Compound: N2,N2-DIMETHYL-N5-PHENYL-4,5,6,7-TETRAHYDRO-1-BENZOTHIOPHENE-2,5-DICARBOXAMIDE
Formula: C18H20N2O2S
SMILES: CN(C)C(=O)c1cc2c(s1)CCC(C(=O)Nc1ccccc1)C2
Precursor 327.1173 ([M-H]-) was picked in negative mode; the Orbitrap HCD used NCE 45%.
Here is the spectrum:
92.0505 -> 747 <C6H6N->
135.0275 -> 475 <C8H7S->
162.0148 -> 26 <C9H6OS->
163.0224 -> 250 <C9H7OS->
164.0306 -> 72 <C9H8OS->
206.0651 -> 52 <C11H12NOS->
208.0805 -> 1000 <C11H14NOS->
233.0522 -> 26 <C12H11NO2S->
234.0598 -> 150 <C12H12NO2S->
327.1188 -> 30 <C18H19N2O2S->
